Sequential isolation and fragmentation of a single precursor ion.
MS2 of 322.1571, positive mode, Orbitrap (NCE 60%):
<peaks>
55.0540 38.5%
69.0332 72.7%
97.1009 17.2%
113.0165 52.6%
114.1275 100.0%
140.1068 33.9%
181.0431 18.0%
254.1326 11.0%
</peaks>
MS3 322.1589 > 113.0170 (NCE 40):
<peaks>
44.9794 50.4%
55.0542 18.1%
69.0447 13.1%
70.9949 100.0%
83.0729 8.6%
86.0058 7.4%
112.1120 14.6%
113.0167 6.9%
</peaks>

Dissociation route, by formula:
C16H24N3O2S+ -(C12H19NO2)-> C4H5N2S+
Identify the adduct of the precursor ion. [M+H]+. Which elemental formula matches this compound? C16H23N3O2S. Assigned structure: CCC1CCCCN1C(=O)Cc1csc(NC(=O)C2CC2)n1.
